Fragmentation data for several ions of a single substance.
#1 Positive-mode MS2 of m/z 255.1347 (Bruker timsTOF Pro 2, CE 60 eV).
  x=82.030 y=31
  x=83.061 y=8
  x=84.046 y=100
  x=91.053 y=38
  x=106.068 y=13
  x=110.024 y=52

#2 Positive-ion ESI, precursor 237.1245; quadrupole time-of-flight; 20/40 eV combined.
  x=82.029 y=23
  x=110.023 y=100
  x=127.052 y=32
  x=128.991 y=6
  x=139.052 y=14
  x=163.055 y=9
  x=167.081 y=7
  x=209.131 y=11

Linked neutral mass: 254.1274 from 255.1347 as [M+H]+, 254.1278 from 237.1245 as [M+H-H2O]+
formula	C12H18N2O4
fragments	from the [M+H-H2O]+ precursor, 167.081 C8H11N2O2+, 139.052 C6H7N2O2+, 127.052 C5H7N2O2+, 110.023 C5H4NO2+, 82.029 C4H4NO+
smiles	CCC(CC)(CNC(=O)c1ocnc1C)C(=O)O
